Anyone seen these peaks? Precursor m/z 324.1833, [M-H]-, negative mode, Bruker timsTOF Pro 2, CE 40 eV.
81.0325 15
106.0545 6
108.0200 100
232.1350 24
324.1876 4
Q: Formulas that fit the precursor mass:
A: C18H23N5O (+1.0 ppm), C15H24FN5O2 (-2.5 ppm), C17H28ClN3O (-4.7 ppm), C15H33ClNO2P (-9.7 ppm); 22 CHNOPSFCl formulas within 10 ppm
Q: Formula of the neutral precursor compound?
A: C18H23N5O
Q: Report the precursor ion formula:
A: C18H22N5O-
Q: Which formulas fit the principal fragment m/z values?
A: 232.1350 C12H16N4O-, 108.0200 C4H2N3O-
Q: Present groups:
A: amide; secondary amine; pyridine; piperidine; pyrazole
Q: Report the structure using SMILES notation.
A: O=C(Nc1cnn(Cc2ccncc2)c1)C1CC1C1CCNCC1
